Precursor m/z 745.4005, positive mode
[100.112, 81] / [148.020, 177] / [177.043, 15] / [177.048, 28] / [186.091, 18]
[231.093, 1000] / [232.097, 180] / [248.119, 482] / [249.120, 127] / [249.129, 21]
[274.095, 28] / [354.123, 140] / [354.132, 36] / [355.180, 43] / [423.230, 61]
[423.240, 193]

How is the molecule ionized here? [2M+H]+. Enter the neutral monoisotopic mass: 372.1962. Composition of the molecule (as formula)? C20H25FN4O2. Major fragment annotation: 248.119 C13H15FN3O+; 231.093 C13H12FN2O+; 100.112 C6H14N+. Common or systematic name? 3-[1-(3-cyano-4-fluorobenzoyl)piperidin-4-yl]-1-cyclohexylurea. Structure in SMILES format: N(C(=O)NC1CCN(C(=O)c2ccc(F)c(C#N)c2)CC1)C1CCCCC1. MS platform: Bruker timsTOF Pro 2. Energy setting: 60 eV. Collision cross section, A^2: 268.3.
